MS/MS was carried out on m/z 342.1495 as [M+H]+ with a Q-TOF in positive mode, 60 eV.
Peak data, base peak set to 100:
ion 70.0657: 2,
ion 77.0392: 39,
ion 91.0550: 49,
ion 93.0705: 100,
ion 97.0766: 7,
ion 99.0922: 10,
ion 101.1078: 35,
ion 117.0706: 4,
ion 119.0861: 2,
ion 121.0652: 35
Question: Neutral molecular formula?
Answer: C15H23N3O4S
Question: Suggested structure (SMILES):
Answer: c1cc(C)ccc1C(CC(=O)O)NS(=O)(=O)N1CCN(C)CC1
